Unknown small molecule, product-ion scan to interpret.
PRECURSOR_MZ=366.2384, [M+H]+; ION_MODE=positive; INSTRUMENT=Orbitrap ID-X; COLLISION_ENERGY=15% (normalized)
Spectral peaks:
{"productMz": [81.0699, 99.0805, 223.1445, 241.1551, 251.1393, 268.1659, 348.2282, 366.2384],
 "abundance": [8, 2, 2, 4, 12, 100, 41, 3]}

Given [M+H]+, one obtains M = 366.2384 - 1.0073 = 365.2311 Da.
Tolerance 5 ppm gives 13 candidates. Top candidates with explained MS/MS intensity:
C17H33F2N3OS -0.3 ppm, 99%
C19H31N3O4 -0.9 ppm, 100%
C14H32ClN7O2 +1.4 ppm, 96%
C12H31N9O2S -2.8 ppm, 100%
C12H28FN9O3 +3.3 ppm, 99%
Candidate C19H31N3O4 preferred (-0.9 ppm, RDBE 6); candidates such as C12H31N9O2S achieve the same coverage only with more heteroatom kinds.
Main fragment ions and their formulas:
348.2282 C19H30N3O3+, loss of water (H2O)
268.1659 C13H22N3O3+, loss of C6H10O
251.1393 C13H19N2O3+, loss of C6H13NO
241.1551 C12H21N2O3+, loss of C7H11NO
81.0699 C6H9+, loss of C13H23N3O4
Structural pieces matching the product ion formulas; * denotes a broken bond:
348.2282 *CC(C)(NC(=O)CN1C(=O)NC2(CC(C)CC(C)(C)C2)C1=O)C1CC1
268.1659 *NC(=O)CN1C(=O)NC2(CC(C)CC(C)(C)C2)C1=O
251.1393 *C(=O)CN1C(=O)NC2(CC(C)CC(C)(C)C2)C1=O
81.0699 *CC(*)(C)C1CC1
Answer: C19H31N3O4, CC1CC(C)(C)CC2(C1)NC(=O)N(CC(=O)NC(C)(CO)C1CC1)C2=O
